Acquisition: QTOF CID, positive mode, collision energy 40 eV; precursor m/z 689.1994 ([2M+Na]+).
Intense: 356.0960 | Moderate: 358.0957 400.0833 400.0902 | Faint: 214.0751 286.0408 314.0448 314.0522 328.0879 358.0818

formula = C15H16FN5OS
smiles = C=CCSCC(=O)Nc1cc(-n2nnnc2C2CC2)ccc1F
